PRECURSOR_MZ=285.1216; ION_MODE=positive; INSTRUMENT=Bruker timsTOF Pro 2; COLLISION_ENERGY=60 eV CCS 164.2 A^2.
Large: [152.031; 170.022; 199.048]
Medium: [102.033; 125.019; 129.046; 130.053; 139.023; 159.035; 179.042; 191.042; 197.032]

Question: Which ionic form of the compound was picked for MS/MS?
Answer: [M+H]+
Question: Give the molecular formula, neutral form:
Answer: C14H15F3N2O
Question: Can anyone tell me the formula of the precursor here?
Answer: C14H16F3N2O+
Question: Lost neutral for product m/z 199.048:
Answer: C5H10O
Question: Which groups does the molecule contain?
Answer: methoxy, aniline nitrogen, nitrile, benzene ring, piperidine, trifluoromethyl
Question: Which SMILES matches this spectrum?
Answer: c1(N2CCC(OC)CC2)ccc(C#N)c(C(F)(F)F)c1
Question: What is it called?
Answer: 4-(4-methoxypiperidin-1-yl)-2-(trifluoromethyl)benzonitrile
